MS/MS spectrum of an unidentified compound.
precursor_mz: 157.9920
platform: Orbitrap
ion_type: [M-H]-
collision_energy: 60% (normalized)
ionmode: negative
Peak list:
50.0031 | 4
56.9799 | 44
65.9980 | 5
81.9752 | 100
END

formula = C5H5NO3S
smiles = COc1cc(C(=O)O)sn1
